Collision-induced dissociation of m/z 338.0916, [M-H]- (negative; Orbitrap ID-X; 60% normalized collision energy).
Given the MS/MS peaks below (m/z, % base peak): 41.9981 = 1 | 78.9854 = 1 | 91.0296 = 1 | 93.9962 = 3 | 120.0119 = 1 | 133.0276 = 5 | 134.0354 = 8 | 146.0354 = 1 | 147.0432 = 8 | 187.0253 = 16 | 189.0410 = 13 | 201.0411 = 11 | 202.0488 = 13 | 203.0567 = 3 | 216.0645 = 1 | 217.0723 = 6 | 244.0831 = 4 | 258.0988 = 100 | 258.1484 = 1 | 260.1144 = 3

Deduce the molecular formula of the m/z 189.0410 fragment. C8H5N4O2-. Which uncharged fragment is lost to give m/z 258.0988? CH4O2S. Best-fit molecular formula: C13H17N5O4S. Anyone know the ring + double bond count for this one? 8. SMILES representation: CC1CN(C(=O)c2cnc3[nH]c(=O)[nH]c3c2)CCN1S(C)(=O)=O.
